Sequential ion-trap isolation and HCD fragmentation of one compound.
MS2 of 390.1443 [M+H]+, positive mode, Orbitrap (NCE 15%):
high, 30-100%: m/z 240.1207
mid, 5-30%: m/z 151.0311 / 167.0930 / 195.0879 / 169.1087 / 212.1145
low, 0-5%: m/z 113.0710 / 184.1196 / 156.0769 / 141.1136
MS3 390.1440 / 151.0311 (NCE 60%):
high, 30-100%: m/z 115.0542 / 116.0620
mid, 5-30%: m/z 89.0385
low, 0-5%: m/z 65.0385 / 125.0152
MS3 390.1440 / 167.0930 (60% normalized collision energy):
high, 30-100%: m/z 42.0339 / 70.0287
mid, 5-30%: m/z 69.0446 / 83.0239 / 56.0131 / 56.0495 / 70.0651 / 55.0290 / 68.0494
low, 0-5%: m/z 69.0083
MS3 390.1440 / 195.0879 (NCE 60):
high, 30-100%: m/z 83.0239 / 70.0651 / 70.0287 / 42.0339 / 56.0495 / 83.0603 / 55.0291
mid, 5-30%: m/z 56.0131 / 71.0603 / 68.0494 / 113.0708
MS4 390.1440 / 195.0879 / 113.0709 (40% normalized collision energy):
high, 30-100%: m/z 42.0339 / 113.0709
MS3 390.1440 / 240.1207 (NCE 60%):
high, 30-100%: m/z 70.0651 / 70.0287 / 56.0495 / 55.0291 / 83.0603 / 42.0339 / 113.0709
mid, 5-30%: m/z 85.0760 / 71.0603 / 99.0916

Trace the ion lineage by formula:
C17H21ClN7O2+, minus C8H13N7O2 gives C9H8Cl+
C17H21ClN7O2+, minus C10H10ClN3O gives C7H11N4O+
C17H21ClN7O2+, minus C9H7Cl gives C8H14N7O2+
formula	C17H20ClN7O2
smiles	O=C(Cn1cnnn1)N1CCN(C(=O)NC2CCc3c(Cl)cccc32)CC1
